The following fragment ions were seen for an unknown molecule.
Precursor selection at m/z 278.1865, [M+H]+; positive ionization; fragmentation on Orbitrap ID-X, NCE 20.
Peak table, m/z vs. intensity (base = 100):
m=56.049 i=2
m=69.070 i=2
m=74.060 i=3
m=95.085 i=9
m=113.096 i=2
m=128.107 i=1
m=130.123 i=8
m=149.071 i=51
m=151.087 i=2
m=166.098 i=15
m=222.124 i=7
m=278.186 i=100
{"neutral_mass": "277.1790", "formula": "C15H23N3O2", "groups": "amide; pyrimidine", "smiles": "CC(C)c1ncncc1C(=O)NC1CCOC(C)(C)C1"}
